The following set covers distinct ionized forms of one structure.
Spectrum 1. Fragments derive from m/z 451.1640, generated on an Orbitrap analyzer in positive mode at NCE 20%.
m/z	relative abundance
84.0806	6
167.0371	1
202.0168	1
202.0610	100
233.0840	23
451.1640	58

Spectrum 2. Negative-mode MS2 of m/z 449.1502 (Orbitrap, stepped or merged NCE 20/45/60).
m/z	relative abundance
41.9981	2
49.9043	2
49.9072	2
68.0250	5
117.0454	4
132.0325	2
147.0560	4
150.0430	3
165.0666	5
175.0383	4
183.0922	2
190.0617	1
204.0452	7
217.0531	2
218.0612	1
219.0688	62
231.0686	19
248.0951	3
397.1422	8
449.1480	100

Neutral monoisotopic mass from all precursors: 450.1567 from 451.1640 as [M+H]+; 450.1575 from 449.1502 as [M-H]-.
formula	C23H23ClN6O2
fragments	from the [M-H]- precursor, 397.1422 C22H17N6O2-, 231.0686 C13H12ClN2-, 219.0688 C12H12ClN2-, 117.0454 C7H5N2-, 68.0250 C2H2N3-
class	Triazoles
smiles	COc1ccc(-n2nccn2)c(C(=O)N2CCCC2(C)c2nc3c(C)c(Cl)ccc3[nH]2)c1
name	Nemorexant
